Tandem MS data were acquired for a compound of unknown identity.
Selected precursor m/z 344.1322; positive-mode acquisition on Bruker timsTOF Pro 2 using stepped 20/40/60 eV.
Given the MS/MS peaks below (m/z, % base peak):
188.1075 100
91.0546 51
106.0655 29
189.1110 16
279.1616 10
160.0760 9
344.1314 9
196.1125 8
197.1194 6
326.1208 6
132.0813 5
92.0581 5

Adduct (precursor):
[M+H]+
Formula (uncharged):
C19H21NO3S
Propose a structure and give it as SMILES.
C1(C(=O)Nc2cccc(CS(=O)(=O)Cc3ccccc3)c2)CCC1
